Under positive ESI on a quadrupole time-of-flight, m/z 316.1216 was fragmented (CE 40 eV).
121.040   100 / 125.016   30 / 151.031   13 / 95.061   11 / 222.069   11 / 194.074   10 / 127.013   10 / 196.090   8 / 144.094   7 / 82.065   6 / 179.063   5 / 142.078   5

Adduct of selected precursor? [M+H]+. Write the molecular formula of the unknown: C17H18ClN3O. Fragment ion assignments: 151.031 C9H8Cl+, 125.016 C7H6Cl+, 121.040 C6H5N2O+. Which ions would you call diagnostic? 125.016 = chlorobenzyl. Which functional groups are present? urea; benzene ring; pyridine; piperidine; aryl chloride. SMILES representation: O=C(Nc1ccncc1)N1CCCCC1c1cccc(Cl)c1.
